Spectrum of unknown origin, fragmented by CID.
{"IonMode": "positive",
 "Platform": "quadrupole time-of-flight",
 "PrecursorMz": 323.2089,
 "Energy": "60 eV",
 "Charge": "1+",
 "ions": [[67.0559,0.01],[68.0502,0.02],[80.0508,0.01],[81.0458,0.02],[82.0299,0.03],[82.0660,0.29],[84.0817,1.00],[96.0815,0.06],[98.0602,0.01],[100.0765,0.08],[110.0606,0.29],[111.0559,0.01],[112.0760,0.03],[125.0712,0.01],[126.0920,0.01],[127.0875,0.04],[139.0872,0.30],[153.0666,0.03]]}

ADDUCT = [M+H]+
FORMULA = C16H26N4O3
SMILES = CCc1cc(CNC(=O)N2CCCC2CN2CCOCC2)on1
NAME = N-[(3-ethyl-1,2-oxazol-5-yl)methyl]-2-[(morpholin-4-yl)methyl]pyrrolidine-1-carboxamide
